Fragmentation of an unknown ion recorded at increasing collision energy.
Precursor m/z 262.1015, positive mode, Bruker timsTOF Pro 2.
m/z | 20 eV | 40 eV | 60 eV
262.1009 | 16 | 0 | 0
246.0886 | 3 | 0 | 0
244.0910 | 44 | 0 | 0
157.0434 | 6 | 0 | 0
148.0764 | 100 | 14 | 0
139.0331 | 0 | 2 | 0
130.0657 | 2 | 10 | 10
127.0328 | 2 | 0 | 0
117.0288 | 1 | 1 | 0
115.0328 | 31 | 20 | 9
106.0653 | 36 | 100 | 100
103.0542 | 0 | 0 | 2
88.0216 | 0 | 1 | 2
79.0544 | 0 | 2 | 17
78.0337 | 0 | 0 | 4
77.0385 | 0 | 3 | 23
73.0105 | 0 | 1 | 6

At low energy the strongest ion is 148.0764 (C9H10NO+), but at high energy 106.0653 (C7H8N+) outgrows it.
Ionized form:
[M+H]+
Assigned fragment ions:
244.0910 C13H14N3S+, 148.0764 C9H10NO+, 130.0657 C9H8N+, 115.0328 C4H7N2S+, 106.0653 C7H8N+, 79.0544 C6H7+, 77.0385 C6H5+
What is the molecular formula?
C13H15N3OS
Known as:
N-(2-{[(5-methyl-1,3-thiazol-2-yl)amino]methyl}phenyl)acetamide
Q: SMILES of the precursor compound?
CC(=O)Nc1ccccc1CNc1ncc(C)s1
